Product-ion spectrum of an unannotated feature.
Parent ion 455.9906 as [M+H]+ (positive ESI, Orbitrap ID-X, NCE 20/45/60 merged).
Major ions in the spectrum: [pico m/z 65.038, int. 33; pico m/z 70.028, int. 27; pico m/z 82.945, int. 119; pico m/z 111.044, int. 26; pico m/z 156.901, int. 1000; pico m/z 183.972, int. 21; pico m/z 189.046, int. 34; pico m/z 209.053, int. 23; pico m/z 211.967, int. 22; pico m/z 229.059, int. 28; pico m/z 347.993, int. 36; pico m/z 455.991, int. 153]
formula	C16H11Cl3F3N3O3
smiles	CCOC(=O)c1cnn(-c2ccc(NC(=O)C(Cl)=C(Cl)Cl)cc2)c1C(F)(F)F
name	Pyr3
